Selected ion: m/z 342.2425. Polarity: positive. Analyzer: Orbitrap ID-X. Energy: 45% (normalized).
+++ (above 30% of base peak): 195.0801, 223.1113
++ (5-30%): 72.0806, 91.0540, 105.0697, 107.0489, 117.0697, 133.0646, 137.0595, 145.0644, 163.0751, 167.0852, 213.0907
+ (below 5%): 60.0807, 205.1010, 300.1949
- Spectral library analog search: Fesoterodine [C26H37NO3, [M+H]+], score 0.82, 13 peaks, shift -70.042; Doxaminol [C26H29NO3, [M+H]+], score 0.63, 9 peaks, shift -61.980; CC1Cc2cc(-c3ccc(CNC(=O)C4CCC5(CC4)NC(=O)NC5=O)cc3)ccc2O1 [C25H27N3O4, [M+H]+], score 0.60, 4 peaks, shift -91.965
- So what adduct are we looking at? [M+H]+
- What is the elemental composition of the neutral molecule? C22H31NO2
- Assign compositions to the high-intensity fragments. 223.1113 C16H15O+; 195.0801 C14H11O+; 133.0646 C9H9O+
- Any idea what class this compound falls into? Diphenylmethanes
- In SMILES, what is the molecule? CC(C)N(CCC(c1ccccc1)c1cc(CO)ccc1O)C(C)C
- Chemical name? Desfesoterodine
